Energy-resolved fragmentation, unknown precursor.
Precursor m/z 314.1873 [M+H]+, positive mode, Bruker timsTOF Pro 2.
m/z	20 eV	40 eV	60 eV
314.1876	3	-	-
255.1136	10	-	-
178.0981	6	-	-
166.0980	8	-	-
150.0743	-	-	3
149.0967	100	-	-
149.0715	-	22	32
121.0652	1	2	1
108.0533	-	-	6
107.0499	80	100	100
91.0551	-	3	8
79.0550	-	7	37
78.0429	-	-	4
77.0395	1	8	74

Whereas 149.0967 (C10H13O+) is the most intense fragment under gentle conditions, 107.0499 (C7H7O+) prevails under harsh ones.
Question: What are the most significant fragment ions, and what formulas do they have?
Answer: 149.0967 C10H13O+; 149.0715 C8H9N2O+; 107.0499 C7H7O+; 79.0550 C6H7+; 77.0395 C6H5+
Question: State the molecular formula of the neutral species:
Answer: C18H23N3O2
Question: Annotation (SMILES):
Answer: CC(C)Oc1ccccc1CNC(=O)c1cc(C2CC2)n(C)n1
